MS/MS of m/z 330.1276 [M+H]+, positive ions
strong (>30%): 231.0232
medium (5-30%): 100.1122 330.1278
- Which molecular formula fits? C17H19N3O2S
- Detected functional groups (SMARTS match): amide; pyridine; thiophene
- Inferred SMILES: C=C(C)CN(CC)C(=O)c1sccc1NC(=O)c1ccncc1
- Instrument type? Bruker timsTOF Pro 2
- Energy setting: 20 eV
- Collision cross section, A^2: 185.6
